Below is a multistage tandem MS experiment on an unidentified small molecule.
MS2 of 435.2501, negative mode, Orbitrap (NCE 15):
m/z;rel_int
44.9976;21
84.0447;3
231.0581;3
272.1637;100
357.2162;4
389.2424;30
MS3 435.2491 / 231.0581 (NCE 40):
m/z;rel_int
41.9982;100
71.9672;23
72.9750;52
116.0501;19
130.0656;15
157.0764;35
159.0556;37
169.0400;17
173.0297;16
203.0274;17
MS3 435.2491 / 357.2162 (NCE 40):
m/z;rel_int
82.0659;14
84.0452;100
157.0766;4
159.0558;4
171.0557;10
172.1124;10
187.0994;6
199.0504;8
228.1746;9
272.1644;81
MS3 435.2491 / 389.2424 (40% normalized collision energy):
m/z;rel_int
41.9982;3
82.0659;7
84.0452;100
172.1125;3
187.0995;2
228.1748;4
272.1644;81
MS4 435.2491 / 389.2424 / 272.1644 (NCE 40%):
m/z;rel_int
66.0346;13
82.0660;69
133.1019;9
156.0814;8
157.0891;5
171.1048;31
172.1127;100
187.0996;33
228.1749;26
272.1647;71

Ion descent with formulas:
C23H35N2O6-, minus CH2O2 gives C22H33N2O4-, minus C5H11NO2 gives C17H22NO2-
adduct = [M+HCOO]-
formula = C22H34N2O4
smiles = COC(=O)CCCNC(=O)C(CC(C)C)NC(=O)c1ccc(C(C)(C)C)cc1
